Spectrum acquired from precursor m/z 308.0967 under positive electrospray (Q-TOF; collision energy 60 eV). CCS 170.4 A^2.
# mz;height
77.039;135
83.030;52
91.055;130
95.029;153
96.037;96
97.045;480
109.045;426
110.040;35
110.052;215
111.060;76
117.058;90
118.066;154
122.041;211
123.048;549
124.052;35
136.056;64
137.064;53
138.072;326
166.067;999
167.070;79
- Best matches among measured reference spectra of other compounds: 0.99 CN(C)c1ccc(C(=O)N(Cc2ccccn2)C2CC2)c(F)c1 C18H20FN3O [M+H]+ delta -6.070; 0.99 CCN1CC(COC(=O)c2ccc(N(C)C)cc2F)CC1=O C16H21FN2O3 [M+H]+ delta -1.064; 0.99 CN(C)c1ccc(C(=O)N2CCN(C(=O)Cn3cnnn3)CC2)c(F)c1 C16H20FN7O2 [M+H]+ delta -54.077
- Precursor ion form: [M+H]+
- Which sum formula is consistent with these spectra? C15H15ClFN3O
- Parent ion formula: C15H16ClFN3O+
- Fragment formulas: 166.067 C9H9FNO+; 138.072 C8H9FN+; 123.048 C7H6FN+; 109.045 C7H6F+; 97.045 C6H6F+
- Diagnostic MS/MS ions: 109.045 = fluorobenzyl, 77.039 = phenyl
- Write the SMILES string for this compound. CN(C)c1ccc(C(=O)NCc2cc(Cl)ccn2)c(F)c1
- Which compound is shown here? N-[(4-chloropyridin-2-yl)methyl]-4-(dimethylamino)-2-fluorobenzamide
